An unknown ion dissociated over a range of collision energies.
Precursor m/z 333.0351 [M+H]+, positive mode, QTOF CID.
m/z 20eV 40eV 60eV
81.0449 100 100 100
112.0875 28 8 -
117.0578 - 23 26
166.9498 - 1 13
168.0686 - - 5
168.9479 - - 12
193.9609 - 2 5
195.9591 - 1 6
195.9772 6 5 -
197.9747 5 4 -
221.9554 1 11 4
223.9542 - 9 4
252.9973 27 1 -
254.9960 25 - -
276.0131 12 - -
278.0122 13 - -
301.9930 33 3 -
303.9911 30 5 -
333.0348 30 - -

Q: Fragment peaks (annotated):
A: 301.9930 C13H9BrN3O+; 252.9973 C10H10BrN2O+; 221.9554 C9H5BrNO+; 117.0578 C8H7N+; 112.0875 C5H10N3+; 81.0449 C4H5N2+
Q: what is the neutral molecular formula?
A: C14H13BrN4O
Q: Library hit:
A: 5-bromo-N-[(1H-imidazol-4-yl)methyl]-N-methyl-1H-indole-2-carboxamide
Q: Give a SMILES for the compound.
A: CN(Cc1c[nH]cn1)C(=O)c1cc2cc(Br)ccc2[nH]1
